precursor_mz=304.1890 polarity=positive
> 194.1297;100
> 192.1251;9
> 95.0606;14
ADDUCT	[M+H]+
CANDIDATE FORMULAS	C13H25F4NO2 (-1.4 ppm), C14H21N7O (+3.2 ppm), C13H25N3O5 (+7.6 ppm); 16 CHNOPSFCl formulas within 10 ppm
FORMULA	C14H21N7O
PRECURSOR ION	C14H22N7O+
FRAGMENTS	194.1297 C10H16N3O+; 192.1251 C9H14N5+; 95.0606 C5H7N2+
SMILES	C1(c2noc(C(C)C)n2)CCCN1Cc1nnnn1C1CC1
NAME	1-cyclopropyl-5-({2-[5-(propan-2-yl)-1,2,4-oxadiazol-3-yl]pyrrolidin-1-yl}methyl)-1H-1,2,3,4-tetrazole
INSTRUMENT	Bruker timsTOF Pro 2
COLLISION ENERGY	20 eV
CCS	171.2
